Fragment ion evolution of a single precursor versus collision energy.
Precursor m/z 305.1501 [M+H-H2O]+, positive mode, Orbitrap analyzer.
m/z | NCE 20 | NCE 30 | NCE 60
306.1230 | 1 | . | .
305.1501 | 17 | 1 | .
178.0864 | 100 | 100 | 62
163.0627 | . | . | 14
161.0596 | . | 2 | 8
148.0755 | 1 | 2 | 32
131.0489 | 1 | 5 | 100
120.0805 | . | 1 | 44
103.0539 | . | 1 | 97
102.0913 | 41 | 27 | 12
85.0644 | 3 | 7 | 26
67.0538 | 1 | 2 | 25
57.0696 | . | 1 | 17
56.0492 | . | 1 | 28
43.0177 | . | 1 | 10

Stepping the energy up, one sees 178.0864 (C10H12NO2+) lose its lead to 131.0489 (C9H7O+).
Assigned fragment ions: 178.0864 C10H12NO2+; 163.0627 C9H9NO2+; 148.0755 C9H10NO+; 131.0489 C9H7O+; 120.0805 C8H10N+; 103.0539 C8H7+; 102.0913 C5H12NO+; 85.0644 C5H9O+
What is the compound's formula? C16H22N2O5
Inferred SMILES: CC(O)(CNC(=O)NC1CCOCC1)c1ccc2c(c1)OCO2
